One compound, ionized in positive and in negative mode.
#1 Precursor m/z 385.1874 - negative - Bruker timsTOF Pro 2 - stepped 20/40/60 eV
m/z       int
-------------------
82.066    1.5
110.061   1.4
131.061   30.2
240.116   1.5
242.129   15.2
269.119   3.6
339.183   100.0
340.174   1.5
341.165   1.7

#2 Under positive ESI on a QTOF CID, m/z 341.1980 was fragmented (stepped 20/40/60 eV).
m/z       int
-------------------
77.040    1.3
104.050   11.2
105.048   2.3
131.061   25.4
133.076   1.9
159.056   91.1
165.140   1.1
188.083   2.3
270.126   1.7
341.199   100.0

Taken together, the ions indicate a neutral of 340.1892 from 385.1874 as [M+HCOO]-, 340.1907 from 341.1980 as [M+H]+.
1. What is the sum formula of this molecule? C19H24N4O2
2. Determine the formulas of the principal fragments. from the [M+HCOO]- precursor, 339.183 C19H23N4O2-; 242.129 C14H16N3O-; 131.061 C8H7N2-
3. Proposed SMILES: Cc1cn2ccc(C(=O)N3CCCC(C(=O)NCC4CC4)C3)cc2n1
4. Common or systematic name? N-(cyclopropylmethyl)-1-{2-methylimidazo[1,2-a]pyridine-7-carbonyl}piperidine-3-carboxamide
